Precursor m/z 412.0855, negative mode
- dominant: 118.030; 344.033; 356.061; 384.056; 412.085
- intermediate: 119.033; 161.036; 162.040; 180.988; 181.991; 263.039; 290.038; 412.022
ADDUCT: [M-H]-
NEUTRAL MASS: 413.0933
CANDIDATE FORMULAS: C21H19NO6S (-1.3 ppm), C17H21ClF4NO2P (-1.6 ppm), C14H22ClFN3O6P (+2.2 ppm), C13H18ClF2N5O6 (+3.4 ppm), C17H21ClFN5S2 (+4.1 ppm); 109 CHNOPSFCl formulas within 5 ppm
FORMULA: C21H19NO6S
SMILES: COc1ccccc1Oc1ccc(S(=O)(=O)Nc2ccc3c(c2)OCCO3)cc1
INSTRUMENT: Orbitrap ID-X
COLLISION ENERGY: NCE 20/45/60 merged
